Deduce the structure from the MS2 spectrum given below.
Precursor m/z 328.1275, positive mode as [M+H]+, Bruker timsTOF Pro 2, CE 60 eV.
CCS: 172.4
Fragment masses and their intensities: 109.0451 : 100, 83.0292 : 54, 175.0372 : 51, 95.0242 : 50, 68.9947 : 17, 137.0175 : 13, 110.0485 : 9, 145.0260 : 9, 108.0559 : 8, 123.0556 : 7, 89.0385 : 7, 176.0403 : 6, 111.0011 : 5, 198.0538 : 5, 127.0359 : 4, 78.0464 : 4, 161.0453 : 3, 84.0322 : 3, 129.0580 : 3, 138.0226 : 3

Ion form [M+H]+; neutral M computed as 328.1275 - 1.0073 = 327.1202.
Of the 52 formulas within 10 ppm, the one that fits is C15H16F3N3O2 (+2.3 ppm, RDBE 8).
My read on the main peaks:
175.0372 C8H6F3O+, loss of C7H11N3O
145.0260 C7H4F3+, loss of C8H13N3O2
123.0556 C6H7N2O+, loss of C9H10F3NO
108.0559 C5H6N3+, loss of C10H11F3O2
95.0242 C4H3N2O+, loss of C11H14F3NO
89.0385 C7H5+, loss of C8H12F3N3O2
68.9947 CF3+, loss of C14H17N3O2
Interpreted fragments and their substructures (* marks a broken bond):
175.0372 *Cc1cccc(OC(F)(F)F)c1
123.0556 *C(=O)c1cnn(CC)c1
95.0242 *C(=O)c1cnn(*)c1
89.0385 *Cc1cccc(*)c1
Here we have 1-ethyl-N-methyl-N-{[3-(trifluoromethoxy)phenyl]methyl}-1H-pyrazole-4-carboxamide, C15H16F3N3O2, whose SMILES is CCn1cc(C(=O)N(C)Cc2cccc(OC(F)(F)F)c2)cn1.
